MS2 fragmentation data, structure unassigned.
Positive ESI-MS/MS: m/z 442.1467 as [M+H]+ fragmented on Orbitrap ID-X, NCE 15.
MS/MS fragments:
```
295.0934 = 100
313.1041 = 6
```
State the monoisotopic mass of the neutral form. 441.1397
Formula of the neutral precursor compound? C19H19N7O6
Unsaturation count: 14
Which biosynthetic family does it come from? Alkaloids / Pseudoalkaloids
Best-matching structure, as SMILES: Nc1nc(=O)c2nc(CNc3ccc(C(=O)NC(CCC(=O)O)C(=O)O)cc3)cnc2[nH]1
What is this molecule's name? 2-((4-((2-Amino-4-Oxo-1H-Pteridin-6-Yl)Methylamino)Benzoyl)Amino)Pentanedioic Acid
